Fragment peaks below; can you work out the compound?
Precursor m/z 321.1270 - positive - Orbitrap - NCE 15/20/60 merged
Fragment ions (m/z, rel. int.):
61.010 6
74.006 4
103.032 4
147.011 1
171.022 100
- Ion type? [M+H]+
- Empirical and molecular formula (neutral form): C16H20N2O3S
- Resolved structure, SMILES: CCCOc1ccc(Cc2c(O)nc(SC)[nH]c2=O)cc1C
